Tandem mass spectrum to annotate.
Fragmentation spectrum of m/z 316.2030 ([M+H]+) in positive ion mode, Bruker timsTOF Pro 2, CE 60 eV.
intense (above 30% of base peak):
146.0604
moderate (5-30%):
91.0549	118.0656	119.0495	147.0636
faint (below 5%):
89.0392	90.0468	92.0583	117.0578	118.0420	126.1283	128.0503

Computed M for [M+H]+: 316.2030 - 1.0073 = 315.1957
There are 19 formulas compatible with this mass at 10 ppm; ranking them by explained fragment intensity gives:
C18H25N3O2 +3.3 ppm, 95%
C11H22FN9O +8.2 ppm, 32%
C23H25N -9.4 ppm, 26%
C11H25N9S +1.1 ppm, 24%
Chosen: C18H25N3O2. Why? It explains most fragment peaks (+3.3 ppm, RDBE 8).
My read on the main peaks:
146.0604 C9H8NO+, loss of C9H18N2O
128.0503 C9H6N+, loss of C9H20N2O2
119.0495 C8H7O+, loss of C10H19N3O
118.0656 C8H8N+, loss of C10H18N2O2
91.0549 C7H7+, loss of C11H19N3O2; benzyl/tropylium
Cleavage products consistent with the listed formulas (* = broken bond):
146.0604 *CN1Cc2ccccc2C1=O
119.0495 *Cc1ccccc1C(*)=O
91.0549 *Cc1ccccc1*
Assigned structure CC1(C)CCN(CCNC(=O)CN2Cc3ccccc3C2=O)C1; molecular formula C18H25N3O2.
